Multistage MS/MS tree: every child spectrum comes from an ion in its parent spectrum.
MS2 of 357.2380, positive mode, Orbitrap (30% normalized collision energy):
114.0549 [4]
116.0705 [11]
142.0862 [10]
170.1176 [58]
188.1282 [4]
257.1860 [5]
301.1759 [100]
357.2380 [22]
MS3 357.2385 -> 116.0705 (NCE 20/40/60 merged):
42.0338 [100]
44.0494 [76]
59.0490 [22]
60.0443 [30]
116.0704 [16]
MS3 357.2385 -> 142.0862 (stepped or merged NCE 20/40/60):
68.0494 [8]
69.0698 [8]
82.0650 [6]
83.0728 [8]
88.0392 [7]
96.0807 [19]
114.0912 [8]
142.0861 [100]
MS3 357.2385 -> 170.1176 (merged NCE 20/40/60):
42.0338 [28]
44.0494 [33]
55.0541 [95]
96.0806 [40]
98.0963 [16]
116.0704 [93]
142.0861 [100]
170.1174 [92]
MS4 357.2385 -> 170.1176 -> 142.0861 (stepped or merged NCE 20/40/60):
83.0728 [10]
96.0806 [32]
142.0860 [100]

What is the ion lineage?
C18H33N2O5+ -(C13H23NO3)-> C5H10NO2+
C18H33N2O5+ -(C11H21NO3)-> C7H12NO2+
C18H33N2O5+ -(C9H17NO3)-> C9H16NO2+ -(C2H4)-> C7H12NO2+
Question: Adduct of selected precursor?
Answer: [M+H]+
Question: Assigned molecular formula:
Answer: C18H32N2O5
Question: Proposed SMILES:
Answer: CCOC(=O)CN1CCC(OC2CC(NC(=O)OC(C)(C)C)C2)CC1
